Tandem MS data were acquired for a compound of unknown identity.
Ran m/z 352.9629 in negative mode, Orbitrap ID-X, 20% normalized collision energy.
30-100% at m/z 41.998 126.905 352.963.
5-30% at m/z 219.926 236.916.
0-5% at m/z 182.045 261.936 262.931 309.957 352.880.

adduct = [M-H]-
formula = C9H11IN2O5
class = Nucleosides, nucleotides, and analogues > Pyrimidine nucleosides > Pyrimidine 2-deoxyribonucleosides
smiles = O1C(CO)C(O)CC1n1cc(I)c(=O)[nH]c1=O
name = idoxuridine
